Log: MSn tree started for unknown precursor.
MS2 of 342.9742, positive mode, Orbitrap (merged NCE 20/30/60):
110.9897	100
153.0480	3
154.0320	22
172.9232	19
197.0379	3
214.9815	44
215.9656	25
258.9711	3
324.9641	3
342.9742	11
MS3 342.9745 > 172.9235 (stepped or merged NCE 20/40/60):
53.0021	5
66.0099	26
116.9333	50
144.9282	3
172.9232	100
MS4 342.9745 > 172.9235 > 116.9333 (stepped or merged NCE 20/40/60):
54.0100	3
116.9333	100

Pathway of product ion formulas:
C12H12BrN2O3S+ -(C7H10N2OS)-> C5H2BrO2+ -(C2O2)-> C3H2Br+
Precursor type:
[M+H]+
Determine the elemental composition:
C12H11BrN2O3S
Inferred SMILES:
O=C(NCCNC(=O)c1cccs1)c1ccc(Br)o1
Title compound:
5-bromo-N-{2-[(2-thienylcarbonyl)amino]ethyl}-2-furamide
